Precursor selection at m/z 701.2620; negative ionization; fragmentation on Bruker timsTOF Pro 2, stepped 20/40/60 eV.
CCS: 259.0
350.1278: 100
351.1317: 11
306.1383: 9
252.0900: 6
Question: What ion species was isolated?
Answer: [2M-H]-
Question: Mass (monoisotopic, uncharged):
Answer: 351.1350
Question: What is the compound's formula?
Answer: C17H22ClN3O3
Question: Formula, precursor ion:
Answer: C34H43Cl2N6O6-
Question: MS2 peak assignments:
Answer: 350.1278 C17H21ClN3O3-, 306.1383 C16H21ClN3O-
Question: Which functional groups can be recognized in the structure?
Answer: carboxylic acid; amide; tertiary amine; benzene ring; piperazine; aryl chloride
Question: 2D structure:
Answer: N1(CC(=O)Nc2ccccc2Cl)CCN(C(C(=O)O)C2CC2)CC1
